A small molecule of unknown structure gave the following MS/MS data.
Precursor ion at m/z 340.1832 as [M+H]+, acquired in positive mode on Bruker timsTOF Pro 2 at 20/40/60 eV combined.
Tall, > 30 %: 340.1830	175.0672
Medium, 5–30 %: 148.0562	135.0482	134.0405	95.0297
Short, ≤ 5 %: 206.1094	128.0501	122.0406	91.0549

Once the [M+H]+ adduct is accounted for, M = 340.1832 - 1.0073 = 339.1759 Da.
Elemental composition C20H22FN3O (+3.6 ppm, RDBE 11), picked from 30 formulas within 10 ppm.
Reading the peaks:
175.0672 C10H8FN2+, loss of C10H15NO
95.0297 C6H4F+, loss of C14H19N3O
Proposed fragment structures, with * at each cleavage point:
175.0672 *Cc1ccn(-c2cccc(F)c2)n1
95.0297 *c1cccc(F)c1
Structure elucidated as c1cc(F)cc(-n2ccc(CN(C)C(CO)Cc3ccccc3)n2)c1; its formula is C20H22FN3O.
